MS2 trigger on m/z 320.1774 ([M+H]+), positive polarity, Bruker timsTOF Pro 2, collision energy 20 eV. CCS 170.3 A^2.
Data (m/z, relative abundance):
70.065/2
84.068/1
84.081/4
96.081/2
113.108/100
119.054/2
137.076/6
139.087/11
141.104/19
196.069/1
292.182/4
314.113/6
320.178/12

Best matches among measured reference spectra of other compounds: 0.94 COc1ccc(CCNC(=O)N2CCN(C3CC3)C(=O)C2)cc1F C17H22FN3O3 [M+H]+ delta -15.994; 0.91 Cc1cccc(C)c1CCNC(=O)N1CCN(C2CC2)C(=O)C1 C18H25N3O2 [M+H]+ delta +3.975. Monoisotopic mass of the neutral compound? 319.1696. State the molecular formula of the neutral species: C17H22FN3O2. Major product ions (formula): 292.182 C16H23FN3O+, 141.104 C7H13N2O+, 137.076 C9H10F+, 113.108 C6H13N2+, 84.081 C5H10N+. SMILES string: N1(C2CC2)CCN(C(=O)NCCc2ccc(F)cc2C)CC1=O.
